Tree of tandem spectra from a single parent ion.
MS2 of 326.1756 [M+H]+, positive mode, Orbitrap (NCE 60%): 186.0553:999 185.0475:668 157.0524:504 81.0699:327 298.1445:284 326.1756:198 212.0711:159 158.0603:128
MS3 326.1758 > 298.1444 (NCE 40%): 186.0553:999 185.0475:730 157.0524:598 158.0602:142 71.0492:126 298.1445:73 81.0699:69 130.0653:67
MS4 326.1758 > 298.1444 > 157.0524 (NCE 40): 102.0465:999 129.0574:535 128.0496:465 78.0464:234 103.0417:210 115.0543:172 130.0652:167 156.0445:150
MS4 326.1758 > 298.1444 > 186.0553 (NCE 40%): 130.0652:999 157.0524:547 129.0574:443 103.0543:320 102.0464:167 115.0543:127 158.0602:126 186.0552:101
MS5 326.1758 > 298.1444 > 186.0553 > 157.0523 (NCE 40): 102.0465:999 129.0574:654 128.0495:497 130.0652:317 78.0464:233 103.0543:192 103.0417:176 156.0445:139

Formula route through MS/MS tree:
C20H24NO3+ -(C2H4)-> C18H20NO3+ -(C8H13O2)-> C10H7NO+
C20H24NO3+ -(C2H4)-> C18H20NO3+ -(C7H12O)-> C11H8NO2+ -(CHO)-> C10H7NO+
formula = C20H23NO3
smiles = COC1CCC(C(=O)c2ccc3nc4c(cc3c2)CCCO4)CC1
